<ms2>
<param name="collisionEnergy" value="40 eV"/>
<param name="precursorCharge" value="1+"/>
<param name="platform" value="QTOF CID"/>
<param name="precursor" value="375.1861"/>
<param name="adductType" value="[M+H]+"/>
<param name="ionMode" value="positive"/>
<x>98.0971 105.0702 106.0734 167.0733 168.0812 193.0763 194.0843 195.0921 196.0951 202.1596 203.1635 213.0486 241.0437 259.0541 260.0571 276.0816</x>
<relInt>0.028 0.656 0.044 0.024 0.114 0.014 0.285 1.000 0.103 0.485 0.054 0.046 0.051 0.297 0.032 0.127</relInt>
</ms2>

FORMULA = C19H26N4O2S
SMILES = C1CCC(C)CN1Cc1ccccc1CNc1ncccc1S(N)(=O)=O
